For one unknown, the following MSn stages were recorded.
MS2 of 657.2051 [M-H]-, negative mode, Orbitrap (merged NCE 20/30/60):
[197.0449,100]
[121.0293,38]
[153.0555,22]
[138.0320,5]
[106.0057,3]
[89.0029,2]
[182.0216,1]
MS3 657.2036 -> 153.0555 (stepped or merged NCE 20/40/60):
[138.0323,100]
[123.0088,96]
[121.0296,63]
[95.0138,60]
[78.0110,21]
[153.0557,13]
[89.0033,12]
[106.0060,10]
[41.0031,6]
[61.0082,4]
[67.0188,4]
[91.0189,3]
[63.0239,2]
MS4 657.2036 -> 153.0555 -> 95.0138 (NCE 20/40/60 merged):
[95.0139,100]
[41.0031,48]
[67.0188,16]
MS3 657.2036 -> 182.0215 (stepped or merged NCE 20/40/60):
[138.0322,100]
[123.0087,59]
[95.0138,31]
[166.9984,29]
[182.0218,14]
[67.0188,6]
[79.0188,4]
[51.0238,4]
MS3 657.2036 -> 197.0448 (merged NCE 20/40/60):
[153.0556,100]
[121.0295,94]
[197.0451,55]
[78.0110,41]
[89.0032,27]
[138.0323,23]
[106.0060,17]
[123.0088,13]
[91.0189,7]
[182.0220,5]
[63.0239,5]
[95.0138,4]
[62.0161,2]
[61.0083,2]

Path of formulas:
C29H37O17- -(C21H28O14)-> C8H9O3- -(C3H6O)-> C5H3O2-
C29H37O17- -(C21H31O12)-> C8H6O5-
C29H37O17- -(C20H28O12)-> C9H9O5-
1. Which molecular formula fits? C29H38O17
2. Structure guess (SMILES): c1(OC)cc(CO)cc(OC)c1OC1OC(COC2OCC(O)(COC(=O)c3cc(OC)c(O)c(OC)c3)C2O)C(O)C(O)C1O
